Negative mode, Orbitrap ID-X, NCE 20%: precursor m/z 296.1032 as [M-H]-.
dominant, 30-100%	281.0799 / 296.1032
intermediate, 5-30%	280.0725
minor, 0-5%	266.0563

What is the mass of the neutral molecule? 297.1113. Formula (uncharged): C16H15N3O3. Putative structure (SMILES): COc1cc2ncnc(Nc3cccc(O)c3)c2cc1OC. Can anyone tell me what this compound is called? whi-p180.
